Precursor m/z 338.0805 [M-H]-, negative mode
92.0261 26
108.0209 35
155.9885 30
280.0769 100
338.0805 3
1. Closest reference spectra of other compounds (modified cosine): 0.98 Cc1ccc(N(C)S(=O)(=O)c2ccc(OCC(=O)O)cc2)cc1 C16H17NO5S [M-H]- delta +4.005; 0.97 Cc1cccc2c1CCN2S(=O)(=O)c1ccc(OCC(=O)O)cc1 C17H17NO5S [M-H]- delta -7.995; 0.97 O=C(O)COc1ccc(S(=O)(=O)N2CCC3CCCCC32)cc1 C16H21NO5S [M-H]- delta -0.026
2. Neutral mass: 339.0889
3. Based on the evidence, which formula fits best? C14H17N3O5S
4. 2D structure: CCN(c1cnn(C)c1)S(=O)(=O)c1ccc(OCC(=O)O)cc1
5. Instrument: Bruker timsTOF Pro 2
6. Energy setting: stepped 20/40/60 eV
7. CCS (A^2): 180.6
